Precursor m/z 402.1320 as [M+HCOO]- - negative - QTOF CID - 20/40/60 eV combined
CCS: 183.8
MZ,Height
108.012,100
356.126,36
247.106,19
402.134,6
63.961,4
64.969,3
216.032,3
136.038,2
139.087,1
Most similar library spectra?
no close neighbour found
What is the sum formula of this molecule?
C13H22F3N3O3S
Q: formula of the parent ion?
C14H23F3N3O5S-
Neutral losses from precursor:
CH2O2 (formic acid from the adduct) to 356.126
Assigned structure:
CCC=CCNC(=O)N1CC(C(F)(F)F)C(S(=O)(=O)N(C)C)C1
